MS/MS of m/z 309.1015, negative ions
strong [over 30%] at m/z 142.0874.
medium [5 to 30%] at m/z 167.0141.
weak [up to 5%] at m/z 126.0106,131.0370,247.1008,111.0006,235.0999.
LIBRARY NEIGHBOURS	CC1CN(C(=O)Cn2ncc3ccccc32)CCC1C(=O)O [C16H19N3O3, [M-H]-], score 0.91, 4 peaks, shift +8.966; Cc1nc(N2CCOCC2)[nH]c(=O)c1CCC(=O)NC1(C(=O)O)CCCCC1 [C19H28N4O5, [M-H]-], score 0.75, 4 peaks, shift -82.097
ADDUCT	[M-H]-
FORMULA	C15H19ClN2O3
FRAGMENTS	142.0874 C7H12NO2-, 126.0106 C6H5ClN-
NAME	rac-(3R,4R)-1-{2-[(2-chlorophenyl)amino]acetyl}-3-methylpiperidine-4-carboxylic acid
SMILES	CC1CN(C(=O)CNc2ccccc2Cl)CCC1C(=O)O
INSTRUMENT	Bruker timsTOF Pro 2
COLLISION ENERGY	40 eV
CCS	182.0
